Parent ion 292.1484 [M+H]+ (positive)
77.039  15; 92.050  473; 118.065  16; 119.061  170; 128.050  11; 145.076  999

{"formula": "C15H21N3OS", "groups": "amide; thioether; benzene ring; imidazole", "smiles": "CC(NC(=O)CSC(C)(C)C)c1nc2ccccc2[nH]1", "instrument": "Bruker timsTOF Pro 2", "collision_energy": "60 eV", "ccs": "172.2"}
